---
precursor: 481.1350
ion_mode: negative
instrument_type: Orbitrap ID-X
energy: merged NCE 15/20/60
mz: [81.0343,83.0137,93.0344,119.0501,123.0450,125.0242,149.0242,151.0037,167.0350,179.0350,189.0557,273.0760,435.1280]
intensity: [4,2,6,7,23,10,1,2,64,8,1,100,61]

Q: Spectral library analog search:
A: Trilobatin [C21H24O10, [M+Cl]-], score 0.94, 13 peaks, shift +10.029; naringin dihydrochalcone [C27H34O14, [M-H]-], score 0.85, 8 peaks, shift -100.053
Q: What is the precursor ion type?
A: [M+HCOO]-
Q: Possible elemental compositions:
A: C23H21FN4O2S (-0.3 ppm), C21H24O10 (-0.3 ppm), C15H29Cl2F2N4O2P (-1.2 ppm), C18H24N6O3S2 (+3.8 ppm); 123 CHNOPSFCl formulas within 5 ppm
Q: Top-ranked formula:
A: C21H24O10
Q: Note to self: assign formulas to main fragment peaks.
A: 435.1280 C21H23O10-; 273.0760 C15H13O5-; 167.0350 C8H7O4-; 125.0242 C6H5O3-; 123.0450 C7H7O2-
Q: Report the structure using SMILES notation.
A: O=C(CCc1ccc(O)cc1)c1c(O)cc(O)cc1OC1OC(CO)C(O)C(O)C1O
Q: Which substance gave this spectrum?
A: Phlorizin
Q: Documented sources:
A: Malus pumila, Malus domestica and others
